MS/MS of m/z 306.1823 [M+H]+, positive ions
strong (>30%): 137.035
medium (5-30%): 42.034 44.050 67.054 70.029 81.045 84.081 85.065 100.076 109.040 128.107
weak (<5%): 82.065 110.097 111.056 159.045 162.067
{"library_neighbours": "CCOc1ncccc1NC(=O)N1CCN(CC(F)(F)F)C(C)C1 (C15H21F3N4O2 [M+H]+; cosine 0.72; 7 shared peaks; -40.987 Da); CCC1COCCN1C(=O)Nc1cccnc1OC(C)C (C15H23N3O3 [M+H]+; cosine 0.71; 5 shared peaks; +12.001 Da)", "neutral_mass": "305.1739", "candidate_formulas": "C9H23N9OS (+1.3 ppm), C16H23N3O3 (+3.5 ppm), C14H20FN7 (-4.6 ppm); 7 CHNOPSFCl formulas within 5 ppm", "formula": "C16H23N3O3", "precursor_ion": "C16H24N3O3+", "fragments": "137.035 C6H5N2O2+, 128.107 C7H14NO+, 109.040 C5H5N2O+, 100.076 C5H10NO+, 67.054 C5H7+", "smiles": "CC(C)Oc1ncccc1NC(=O)N1CCOCC2(CC2)C1", "instrument": "Orbitrap ID-X", "collision_energy": "NCE 60%"}
